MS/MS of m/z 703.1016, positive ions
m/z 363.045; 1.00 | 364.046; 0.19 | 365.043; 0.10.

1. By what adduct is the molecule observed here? [2M+Na]+
2. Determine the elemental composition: C14H16N2O4S2
3. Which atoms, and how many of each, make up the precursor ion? C28H32N4NaO8S4+
4. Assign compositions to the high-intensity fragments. 363.045 C14H16N2NaO4S2+
5. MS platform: Bruker timsTOF Pro 2
6. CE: 20 eV
7. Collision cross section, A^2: 249.9
